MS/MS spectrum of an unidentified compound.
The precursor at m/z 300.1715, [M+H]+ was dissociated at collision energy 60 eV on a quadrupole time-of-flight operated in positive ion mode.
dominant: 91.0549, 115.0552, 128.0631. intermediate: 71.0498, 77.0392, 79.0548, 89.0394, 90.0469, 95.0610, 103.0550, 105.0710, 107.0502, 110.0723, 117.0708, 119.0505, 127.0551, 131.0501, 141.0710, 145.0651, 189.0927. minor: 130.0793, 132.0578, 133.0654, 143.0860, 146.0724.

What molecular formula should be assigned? C17H21N3O2. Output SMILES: Cc1n[nH]c(C)c1NC(=O)c1cccc(C2CCCOC2)c1.
